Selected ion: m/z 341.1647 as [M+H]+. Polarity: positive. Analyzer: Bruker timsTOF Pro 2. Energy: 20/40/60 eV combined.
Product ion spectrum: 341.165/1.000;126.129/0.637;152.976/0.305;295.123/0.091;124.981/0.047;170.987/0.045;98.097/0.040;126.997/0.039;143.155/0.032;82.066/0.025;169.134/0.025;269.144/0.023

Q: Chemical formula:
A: C15H24N4O3S
Q: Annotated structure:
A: CCOC(=O)Nc1scnc1C(=O)NCC1CCN(CC)CC1
